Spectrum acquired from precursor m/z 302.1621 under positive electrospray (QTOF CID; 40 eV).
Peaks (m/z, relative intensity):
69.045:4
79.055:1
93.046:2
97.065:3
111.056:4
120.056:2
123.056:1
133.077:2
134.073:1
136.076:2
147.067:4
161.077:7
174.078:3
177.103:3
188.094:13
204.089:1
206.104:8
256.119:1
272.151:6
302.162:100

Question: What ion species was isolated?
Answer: [M+H]+
Question: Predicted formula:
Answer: C15H19N5O2
Question: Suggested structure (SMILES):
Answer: c1cn(-c2cc(N3CCOC4(CCOCC4)C3)ncn2)cn1
